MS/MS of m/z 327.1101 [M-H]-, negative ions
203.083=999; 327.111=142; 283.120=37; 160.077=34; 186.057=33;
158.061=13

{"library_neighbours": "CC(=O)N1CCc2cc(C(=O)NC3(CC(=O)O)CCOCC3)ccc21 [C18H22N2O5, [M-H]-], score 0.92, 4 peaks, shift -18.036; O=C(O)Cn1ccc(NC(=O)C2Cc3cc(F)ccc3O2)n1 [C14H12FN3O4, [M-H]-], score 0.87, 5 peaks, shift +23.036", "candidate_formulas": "C16H16N4O4 (+0.7 ppm), C11H17ClN8O2 (+3.3 ppm), C14H21FN4S2 (-5.5 ppm), C13H20N4O4S (-9.6 ppm), C13H26ClO5P (-9.9 ppm); 60 CHNOPSFCl formulas within 10 ppm", "formula": "C16H16N4O4", "fragments": "283.120 C15H15N4O2-, 203.083 C11H11N2O2-, 160.077 C10H10NO-", "neutral_losses": "CO2 (carbon dioxide) to 283.120", "smiles": "CN1C(=O)CC(C(=O)Nc2ccn(CC(=O)O)n2)c2ccccc21", "instrument": "Bruker timsTOF Pro 2", "collision_energy": "20 eV", "ccs": "179.7"}
